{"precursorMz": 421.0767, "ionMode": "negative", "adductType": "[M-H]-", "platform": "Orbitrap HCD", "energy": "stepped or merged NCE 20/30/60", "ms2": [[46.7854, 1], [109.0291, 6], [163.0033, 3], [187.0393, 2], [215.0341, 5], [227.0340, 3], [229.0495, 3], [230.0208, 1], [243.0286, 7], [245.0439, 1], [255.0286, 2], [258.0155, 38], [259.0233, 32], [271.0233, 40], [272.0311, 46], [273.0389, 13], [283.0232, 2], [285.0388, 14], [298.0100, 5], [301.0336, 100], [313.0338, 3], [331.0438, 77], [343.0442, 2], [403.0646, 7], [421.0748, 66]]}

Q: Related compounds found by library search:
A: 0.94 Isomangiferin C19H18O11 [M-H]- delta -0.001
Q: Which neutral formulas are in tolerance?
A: C19H18O11 (-2.2 ppm), C13H22ClF3N4O2S2 (+3.5 ppm), C19H14F4N4OS (+3.6 ppm), C17H11FN10OS (+4.2 ppm); 142 CHNOPSFCl formulas within 5 ppm
Q: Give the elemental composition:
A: C19H18O11
Q: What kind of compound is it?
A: Organoheterocyclic compounds > Benzopyrans > 1-benzopyrans
Q: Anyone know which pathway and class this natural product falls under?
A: Shikimates and Phenylpropanoids / Xanthones / Plant xanthones
Q: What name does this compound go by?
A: Mangiferin
Q: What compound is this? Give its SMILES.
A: O=c1c2cc(O)c(O)cc2oc2cc(O)c(C3OC(CO)C(O)C(O)C3O)c(O)c12
Q: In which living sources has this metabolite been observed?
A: Mangifera indica, Salacia reticulata, among others
